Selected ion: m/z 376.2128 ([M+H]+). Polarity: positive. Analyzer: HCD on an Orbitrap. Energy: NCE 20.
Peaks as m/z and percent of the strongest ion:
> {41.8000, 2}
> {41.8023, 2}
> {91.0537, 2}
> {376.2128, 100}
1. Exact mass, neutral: 375.2059
2. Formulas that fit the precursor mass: C22H33NS2 (+0.2 ppm), C22H25N5O (-1.0 ppm), C19H34FNOS2 (-2.8 ppm), C19H31F2NO2S (+3.1 ppm), C16H30ClN5O3 (+4.8 ppm); 22 CHNOPSFCl formulas within 5 ppm
3. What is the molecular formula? C22H25N5O
4. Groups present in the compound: amide, benzene ring, pyridine, pyrrolidine, pyrimidine
5. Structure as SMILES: Cc1cc(C)c2c(N3CCCC3)nc(C(=O)N(C)Cc3ccccc3)nc2n1
6. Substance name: N-BENZYL-N,5,7-TRIMETHYL-4-(PYRROLIDIN-1-YL)PYRIDO[2,3-D]PYRIMIDINE-2-CARBOXAMIDE
